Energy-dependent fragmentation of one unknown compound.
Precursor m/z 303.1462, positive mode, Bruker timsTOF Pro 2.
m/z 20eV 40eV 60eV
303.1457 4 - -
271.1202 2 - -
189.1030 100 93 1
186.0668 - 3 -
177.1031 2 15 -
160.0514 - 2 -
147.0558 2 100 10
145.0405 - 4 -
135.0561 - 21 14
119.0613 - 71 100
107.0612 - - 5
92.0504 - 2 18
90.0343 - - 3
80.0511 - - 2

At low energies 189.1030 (C11H13N2O+) dominates the spectrum; 119.0613 (C7H7N2+) does so at high energies.
Adduct: [M+H]+
Fragments: 189.1030 C11H13N2O+, 177.1031 C10H13N2O+, 147.0558 C8H7N2O+, 135.0561 C7H7N2O+, 119.0613 C7H7N2+
Formula: C15H18N4O3
Smiles: CCCn1c(=O)n(Cc2nc(COC)no2)c2ccccc21
